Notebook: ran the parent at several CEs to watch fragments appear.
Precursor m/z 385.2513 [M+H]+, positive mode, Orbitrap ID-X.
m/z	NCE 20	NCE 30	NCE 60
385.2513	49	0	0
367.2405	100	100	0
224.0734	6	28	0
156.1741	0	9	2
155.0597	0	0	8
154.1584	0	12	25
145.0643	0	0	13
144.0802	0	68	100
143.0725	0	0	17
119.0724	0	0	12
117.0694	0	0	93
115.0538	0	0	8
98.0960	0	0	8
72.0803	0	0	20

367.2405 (C20H35N2O2S+) dominates at low energy and 144.0802 (C10H10N+) at high energy.
Question: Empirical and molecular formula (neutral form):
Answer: C20H36N2O3S
Question: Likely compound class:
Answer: Phenylbutylamines
Question: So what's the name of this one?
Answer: Ibutilide
Question: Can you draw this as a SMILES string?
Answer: C(CCCCC)CN(CC)CCCC(O)c1ccc(NS(C)(=O)=O)cc1
